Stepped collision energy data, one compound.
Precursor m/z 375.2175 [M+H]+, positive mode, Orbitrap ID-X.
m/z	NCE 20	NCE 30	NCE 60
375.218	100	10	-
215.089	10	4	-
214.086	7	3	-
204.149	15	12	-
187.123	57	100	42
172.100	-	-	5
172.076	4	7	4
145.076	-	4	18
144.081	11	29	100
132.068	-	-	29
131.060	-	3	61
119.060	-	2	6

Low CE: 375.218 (C23H27N4O+) most intense. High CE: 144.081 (C10H10N+) most intense.
{"fragments": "204.149 C12H18N3+, 187.123 C12H15N2+, 145.076 C9H9N2+, 144.081 C10H10N+, 132.068 C8H8N2+, 131.060 C8H7N2+", "formula": "C23H26N4O", "smiles": "CC(C)CC(NC(=O)Cc1cn(C)c2ccccc12)c1nc2ccccc2[nH]1"}
